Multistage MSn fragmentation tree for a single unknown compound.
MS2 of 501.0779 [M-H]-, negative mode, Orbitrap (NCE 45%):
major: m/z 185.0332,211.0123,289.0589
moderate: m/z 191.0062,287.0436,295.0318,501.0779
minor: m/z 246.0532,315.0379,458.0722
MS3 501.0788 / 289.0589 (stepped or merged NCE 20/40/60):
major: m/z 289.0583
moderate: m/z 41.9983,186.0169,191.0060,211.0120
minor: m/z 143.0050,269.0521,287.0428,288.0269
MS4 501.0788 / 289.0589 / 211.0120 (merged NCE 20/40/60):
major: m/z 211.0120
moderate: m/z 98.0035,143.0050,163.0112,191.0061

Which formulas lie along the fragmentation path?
C24H11F6N4O2-, minus C9H3F3N2O gives C15H8F3N2O-, minus C6H6 gives C9H2F3N2O-
What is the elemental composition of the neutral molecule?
C24H12F6N4O2
Connectivity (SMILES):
C(=O)(Nc1ccc(C#N)c(C(F)(F)F)c1)c1cccc(C(=O)Nc2ccc(C#N)c(C(F)(F)F)c2)c1
Identify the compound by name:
DJ-V-159
